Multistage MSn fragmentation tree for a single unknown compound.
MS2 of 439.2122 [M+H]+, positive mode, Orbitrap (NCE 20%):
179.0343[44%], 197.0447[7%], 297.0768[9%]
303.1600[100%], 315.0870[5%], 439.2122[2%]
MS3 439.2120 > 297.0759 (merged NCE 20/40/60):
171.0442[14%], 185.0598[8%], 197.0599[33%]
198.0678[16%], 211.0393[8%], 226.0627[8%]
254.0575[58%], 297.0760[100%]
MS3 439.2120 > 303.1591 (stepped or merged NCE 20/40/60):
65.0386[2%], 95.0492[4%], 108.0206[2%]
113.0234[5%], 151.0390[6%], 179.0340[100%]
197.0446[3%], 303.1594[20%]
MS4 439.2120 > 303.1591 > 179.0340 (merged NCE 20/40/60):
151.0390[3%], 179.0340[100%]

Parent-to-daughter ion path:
C26H31O6+ -(C9H18O)-> C17H13O5+
C26H31O6+ -(C8H8O2)-> C18H23O4+ -(C9H16)-> C9H7O4+
Predicted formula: C26H30O6. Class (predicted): Flavans. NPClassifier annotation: Shikimates and Phenylpropanoids; Flavonoids. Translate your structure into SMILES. C=C(C)C(CC=C(C)C)Cc1c(O)cc(OC)c2c1OC(c1ccc(O)cc1O)CC2=O. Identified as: Kurarinone.
